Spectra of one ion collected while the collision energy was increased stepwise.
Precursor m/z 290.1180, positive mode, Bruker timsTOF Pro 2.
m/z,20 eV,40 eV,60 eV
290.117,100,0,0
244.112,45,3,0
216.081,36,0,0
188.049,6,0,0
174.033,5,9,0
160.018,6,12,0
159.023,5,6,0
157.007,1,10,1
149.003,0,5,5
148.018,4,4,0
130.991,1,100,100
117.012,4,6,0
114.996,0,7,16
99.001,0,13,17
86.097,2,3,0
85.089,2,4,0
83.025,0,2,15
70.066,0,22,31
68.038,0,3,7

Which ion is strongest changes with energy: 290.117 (C11H20N3O4S+) at the low end, 130.991 (C3H3N2O2S+) at the high end.
Question: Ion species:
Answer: [M+H]+
Question: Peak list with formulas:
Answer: 244.112 C10H18N3O2S+; 216.081 C8H14N3O2S+; 160.018 C4H6N3O2S+; 130.991 C3H3N2O2S+; 114.996 C3H3N2OS+; 99.001 C3H3N2S+; 70.066 C4H8N+
Question: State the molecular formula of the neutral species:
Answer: C11H19N3O4S
Question: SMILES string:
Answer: CCn1nccc1S(=O)(=O)NC(CC(C)C)C(=O)O
